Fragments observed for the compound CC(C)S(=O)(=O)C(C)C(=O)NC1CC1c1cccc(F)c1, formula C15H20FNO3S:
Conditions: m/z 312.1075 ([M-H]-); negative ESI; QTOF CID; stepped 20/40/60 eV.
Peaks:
strong (>30%): 93.0016 [C2H5O2S-] 135.0477 [C5H11O2S-]
medium (5-30%): 63.9625 [O2S-] 107.0171 [C3H7O2S-] 176.0523 [C10H7FNO-]
Collision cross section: 185.0
